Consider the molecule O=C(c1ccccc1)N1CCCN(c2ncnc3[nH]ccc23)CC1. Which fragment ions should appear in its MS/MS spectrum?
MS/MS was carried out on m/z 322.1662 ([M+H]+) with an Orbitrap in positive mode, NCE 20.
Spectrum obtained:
105.0334:18[C7H5O+] 162.0913:8[C10H12NO+] 175.0978:2[C9H11N4+] 322.1660:100[C18H20N5O+]
